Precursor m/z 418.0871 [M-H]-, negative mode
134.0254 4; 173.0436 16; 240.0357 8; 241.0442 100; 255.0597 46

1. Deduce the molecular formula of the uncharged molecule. C22H17N3O4S
2. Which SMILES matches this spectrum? Cc1sc2ncn(CC(=O)Nc3ccc4c(c3)OCO4)c(=O)c2c1-c1ccccc1
3. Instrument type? Bruker timsTOF Pro 2
4. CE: 40 eV
5. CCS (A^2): 208.8
